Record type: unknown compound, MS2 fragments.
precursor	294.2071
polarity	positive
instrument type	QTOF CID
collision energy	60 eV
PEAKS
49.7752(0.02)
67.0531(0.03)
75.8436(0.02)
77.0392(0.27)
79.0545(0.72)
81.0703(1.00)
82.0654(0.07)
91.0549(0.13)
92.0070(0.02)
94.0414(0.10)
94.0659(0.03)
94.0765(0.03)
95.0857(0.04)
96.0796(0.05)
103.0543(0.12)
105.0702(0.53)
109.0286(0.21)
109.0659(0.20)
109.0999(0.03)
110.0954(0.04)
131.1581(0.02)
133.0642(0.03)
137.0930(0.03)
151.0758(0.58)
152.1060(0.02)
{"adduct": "[M+H]+", "formula": "C17H27NO3", "groups": "amide; alcohol; furan", "smiles": "Cc1oc(C(C)C)cc1C(=O)N1CCC(O)CC(C)(C)C1"}
